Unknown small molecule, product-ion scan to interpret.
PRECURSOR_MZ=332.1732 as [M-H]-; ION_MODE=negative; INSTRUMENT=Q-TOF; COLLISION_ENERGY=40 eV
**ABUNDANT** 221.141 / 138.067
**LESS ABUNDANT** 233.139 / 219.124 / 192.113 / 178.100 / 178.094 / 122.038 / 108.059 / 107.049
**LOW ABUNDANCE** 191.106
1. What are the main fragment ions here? 221.141 C11H17N4O-, 219.124 C11H15N4O-, 192.113 C10H14N3O-, 178.100 C9H12N3O-, 138.067 C6H8N3O-
2. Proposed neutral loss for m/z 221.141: C5H5NO2
3. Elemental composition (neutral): C16H23N5O3
4. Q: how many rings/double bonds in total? 8
5. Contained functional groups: methoxy; tertiary amine; pyrrolidine
6. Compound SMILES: COCc1n[nH]c(C2CN(Cc3cc(OC)no3)CC2C2CC2)n1
